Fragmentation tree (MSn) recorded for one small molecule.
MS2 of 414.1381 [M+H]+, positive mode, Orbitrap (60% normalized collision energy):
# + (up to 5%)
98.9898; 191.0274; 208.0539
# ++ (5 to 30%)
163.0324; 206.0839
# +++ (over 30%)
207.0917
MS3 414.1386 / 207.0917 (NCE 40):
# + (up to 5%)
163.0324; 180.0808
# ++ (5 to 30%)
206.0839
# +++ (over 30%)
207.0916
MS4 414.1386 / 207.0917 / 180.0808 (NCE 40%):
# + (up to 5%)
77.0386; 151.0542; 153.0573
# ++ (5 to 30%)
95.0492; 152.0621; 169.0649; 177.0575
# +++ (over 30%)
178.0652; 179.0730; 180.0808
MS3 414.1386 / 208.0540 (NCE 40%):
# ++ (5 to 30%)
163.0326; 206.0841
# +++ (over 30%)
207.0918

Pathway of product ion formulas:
C23H20N5OS+, minus C9H9N3OS gives C14H11N2+, minus CHN gives C13H10N+
C23H20N5OS+, minus C14H10N2 gives C9H10N3OS+
Formula: C23H19N5OS
Smiles: c12ccccc1[nH]c(C(NC(=O)Cc1csc(-n3cccc3)n1)c1ccccc1)n2
